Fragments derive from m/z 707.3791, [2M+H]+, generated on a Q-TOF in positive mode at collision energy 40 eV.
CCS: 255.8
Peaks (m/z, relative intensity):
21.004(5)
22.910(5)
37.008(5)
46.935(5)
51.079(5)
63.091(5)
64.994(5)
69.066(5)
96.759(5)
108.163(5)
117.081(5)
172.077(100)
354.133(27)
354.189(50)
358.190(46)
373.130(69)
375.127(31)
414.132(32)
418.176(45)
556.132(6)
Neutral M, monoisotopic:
353.1852
Which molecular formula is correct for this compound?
C19H23N5O2
Interpreted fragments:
172.077 C11H10NO+, 37.008 C3H+
Rings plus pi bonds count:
11
Compound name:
1-ethyl-3-[(3S,4S)-3-methoxy-4-(1-methyl-1H-1,2,3-triazol-4-yl)pyrrolidine-1-carbonyl]-1H-indole
Give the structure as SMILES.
CCn1cc(C(=O)N2CC(OC)C(c3cn(C)nn3)C2)c2ccccc21
